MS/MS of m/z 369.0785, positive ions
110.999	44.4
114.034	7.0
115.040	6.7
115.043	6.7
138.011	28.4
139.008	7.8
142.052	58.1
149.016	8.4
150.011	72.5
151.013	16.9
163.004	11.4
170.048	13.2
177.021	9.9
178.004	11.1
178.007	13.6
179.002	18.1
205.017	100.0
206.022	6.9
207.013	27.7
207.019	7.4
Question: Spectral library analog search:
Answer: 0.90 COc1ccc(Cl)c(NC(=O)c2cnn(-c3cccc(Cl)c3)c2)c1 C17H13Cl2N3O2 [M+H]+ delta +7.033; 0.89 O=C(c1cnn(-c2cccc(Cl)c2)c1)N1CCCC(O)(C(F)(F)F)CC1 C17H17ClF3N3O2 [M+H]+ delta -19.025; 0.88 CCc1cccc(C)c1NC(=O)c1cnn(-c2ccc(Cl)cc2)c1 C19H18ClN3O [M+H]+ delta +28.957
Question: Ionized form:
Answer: [M+H]+
Question: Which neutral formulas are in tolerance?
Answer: C13H11ClF2N8O (0.0 ppm), C15H17ClN4O3S (+0.6 ppm), C13H22Cl2F3O2P (+7.0 ppm), C17H5FN10 (+8.0 ppm); 167 CHNOPSFCl formulas within 10 ppm
Question: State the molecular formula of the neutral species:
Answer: C15H17ClN4O3S
Question: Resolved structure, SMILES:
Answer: CS(=O)(=O)NC1CCN(C(=O)c2cnn(-c3ccc(Cl)cc3)c2)C1
Question: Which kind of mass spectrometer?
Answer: Bruker timsTOF Pro 2
Question: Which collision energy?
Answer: 60 eV
Question: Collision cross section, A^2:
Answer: 186.8
